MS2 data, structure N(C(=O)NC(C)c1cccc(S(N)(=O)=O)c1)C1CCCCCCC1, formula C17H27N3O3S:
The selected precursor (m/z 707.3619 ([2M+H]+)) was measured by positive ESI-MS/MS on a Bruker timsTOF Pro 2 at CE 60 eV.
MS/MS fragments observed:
strong (>30%): 184.043 [C8H10NO2S+] 244.076 171.150 [C9H19N2O+]
medium (5-30%): 111.118 [C8H15+] 163.088 [C9H11N2O+] 227.050 120.082 [C8H10N+]
CCS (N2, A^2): 259.1
